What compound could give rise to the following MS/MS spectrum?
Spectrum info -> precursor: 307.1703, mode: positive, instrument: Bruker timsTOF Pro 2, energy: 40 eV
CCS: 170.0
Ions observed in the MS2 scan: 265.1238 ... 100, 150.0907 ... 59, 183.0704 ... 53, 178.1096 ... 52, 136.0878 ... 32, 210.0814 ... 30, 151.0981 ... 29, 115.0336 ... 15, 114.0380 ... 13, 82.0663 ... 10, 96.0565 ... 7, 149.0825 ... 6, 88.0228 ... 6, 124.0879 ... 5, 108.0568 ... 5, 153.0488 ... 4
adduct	[M+H]+
formula	C14H22N6S
smiles	CCc1nsc(N2CCC(c3nncn3C(C)C)CC2)n1
